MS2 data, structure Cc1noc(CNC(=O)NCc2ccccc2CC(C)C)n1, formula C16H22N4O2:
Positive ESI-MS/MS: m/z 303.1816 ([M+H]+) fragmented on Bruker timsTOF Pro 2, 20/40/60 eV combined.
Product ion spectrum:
{"productMz": [77.0399, 79.0553, 85.0406, 103.0553, 105.0708, 114.0669, 119.0862, 147.1178], "intensity": [58, 53, 118, 52, 999, 221, 59, 175], "ann": ["C6H5+", "C6H7+", "C3H5N2O+", "C8H7+", "C8H9+", "C4H8N3O+", "C9H11+", "C11H15+"]}
CCS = 255.3
